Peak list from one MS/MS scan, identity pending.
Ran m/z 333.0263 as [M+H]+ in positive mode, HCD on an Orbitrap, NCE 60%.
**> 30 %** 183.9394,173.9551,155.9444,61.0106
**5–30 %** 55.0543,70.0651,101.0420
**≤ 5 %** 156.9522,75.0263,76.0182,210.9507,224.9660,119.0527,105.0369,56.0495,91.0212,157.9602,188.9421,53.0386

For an [M+H]+ ion, the uncharged species has mass 333.0263 - 1.0073 = 332.0190 Da.
The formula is C12H17BrN2O2S (-1.2 ppm, RDBE 5).
Breaking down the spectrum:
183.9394 C6H3BrNO+, loss of C6H15NOS
156.9522 C5H4BrN+, loss of C7H14NO2S
155.9444 C5H3BrN+, loss of C7H15NO2S
101.0420 C5H9S+, loss of C7H9BrN2O2
70.0651 C4H8N+, loss of C8H10BrNO2S
61.0106 C2H5S+, loss of C10H13BrN2O2
55.0543 C4H7+, loss of C8H11BrN2O2S
The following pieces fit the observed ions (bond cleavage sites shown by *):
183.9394 *C(=O)c1cncc(Br)c1
156.9522 *c1cncc(Br)c1
155.9444 *c1cncc(Br)c1
101.0420 *CC(*)CCSC
Formula C12H17BrN2O2S - structure COC(CCSC)CNC(=O)c1cncc(Br)c1.
Stereochemistry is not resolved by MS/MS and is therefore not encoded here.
